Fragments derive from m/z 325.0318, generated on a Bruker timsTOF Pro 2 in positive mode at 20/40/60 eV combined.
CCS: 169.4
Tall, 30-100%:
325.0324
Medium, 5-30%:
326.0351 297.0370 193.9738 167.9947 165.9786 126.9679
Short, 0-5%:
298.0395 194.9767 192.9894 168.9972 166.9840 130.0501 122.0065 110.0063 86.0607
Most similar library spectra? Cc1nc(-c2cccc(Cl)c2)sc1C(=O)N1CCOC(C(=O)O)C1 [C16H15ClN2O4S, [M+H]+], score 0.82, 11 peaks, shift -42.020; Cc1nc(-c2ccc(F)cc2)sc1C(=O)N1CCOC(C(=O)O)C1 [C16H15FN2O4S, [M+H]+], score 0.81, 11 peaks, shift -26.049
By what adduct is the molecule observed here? [M+H]+
What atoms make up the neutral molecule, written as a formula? C13H12N2O4S2
DBE: 9
Give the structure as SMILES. O=C(O)C1CN(C(=O)c2cnc(-c3cccs3)s2)CCO1
